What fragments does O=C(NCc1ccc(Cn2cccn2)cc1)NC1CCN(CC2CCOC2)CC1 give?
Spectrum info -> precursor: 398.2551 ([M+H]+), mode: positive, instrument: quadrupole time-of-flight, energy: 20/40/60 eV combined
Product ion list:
strong (>30%): 98.097 [C6H12N+] 211.144 [C11H19N2O2+] 398.255 [C22H32N5O2+]
medium (5-30%): 139.087 [C7H11N2O+] 168.139 [C10H18NO+] 171.092 [C11H11N2+] 185.165 [C10H21N2O+] 330.218 [C19H28N3O2+]
